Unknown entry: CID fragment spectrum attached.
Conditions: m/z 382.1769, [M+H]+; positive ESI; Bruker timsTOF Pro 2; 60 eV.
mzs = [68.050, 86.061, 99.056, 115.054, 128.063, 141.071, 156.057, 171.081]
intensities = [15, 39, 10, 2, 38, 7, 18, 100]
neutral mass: 381.1689
precursor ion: C21H24N3O4+
fragments: 171.081 C12H11O+, 128.063 C10H8+, 99.056 C4H7N2O+, 86.061 C4H8NO+, 68.050 C4H6N+
formula: C21H23N3O4
rdbe: 12
groups: amide, alcohol, methoxy, benzene ring, pyrrolidine
smiles: CCc1nnc(C2CC(O)CN2C(=O)Cc2cccc3ccc(OC)cc23)o1
